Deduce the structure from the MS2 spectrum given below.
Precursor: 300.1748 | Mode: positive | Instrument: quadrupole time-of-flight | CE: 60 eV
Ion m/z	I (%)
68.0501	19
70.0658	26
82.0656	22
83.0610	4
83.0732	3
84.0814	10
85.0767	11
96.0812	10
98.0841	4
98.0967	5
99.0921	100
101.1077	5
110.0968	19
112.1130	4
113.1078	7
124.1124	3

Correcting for [M+H]+, the parent compound comes out at 300.1748 - 1.0073 = 299.1675 Da.
Of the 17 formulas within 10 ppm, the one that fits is C14H25N3O2S (+2.6 ppm, RDBE 4).
Fragment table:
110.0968 C7H12N+, loss of C7H14N2O2S
99.0921 C5H11N2+, loss of C9H15NO2S
82.0656 C5H8N+, loss of C9H18N2O2S
70.0658 C4H8N+, loss of C10H18N2O2S
68.0501 C4H6N+, loss of C10H20N2O2S
Which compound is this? 4-{[4-(cyclobutylmethyl)-1,4-diazepan-1-yl]sulfonyl}butanenitrile, C14H25N3O2S, SMILES N#CCCCS(=O)(=O)N1CCCN(CC2CCC2)CC1.
